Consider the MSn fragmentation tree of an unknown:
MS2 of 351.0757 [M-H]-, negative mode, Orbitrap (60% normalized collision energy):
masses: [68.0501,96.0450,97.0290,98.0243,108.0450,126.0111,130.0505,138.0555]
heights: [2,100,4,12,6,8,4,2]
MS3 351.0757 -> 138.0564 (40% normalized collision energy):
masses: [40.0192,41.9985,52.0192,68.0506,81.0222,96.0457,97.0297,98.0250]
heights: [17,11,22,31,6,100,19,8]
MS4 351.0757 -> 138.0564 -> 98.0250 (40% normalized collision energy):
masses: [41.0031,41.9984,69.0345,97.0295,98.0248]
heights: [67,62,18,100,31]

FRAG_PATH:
C16H16ClN2O5- -(C9H8ClNO3)-> C7H8NO2- -(C3H4)-> C4H4NO2-
FORMULA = C16H17ClN2O5
SMILES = O=C(NC1(C(=O)O)CCOC1)C1CC(=O)N(c2ccccc2Cl)C1
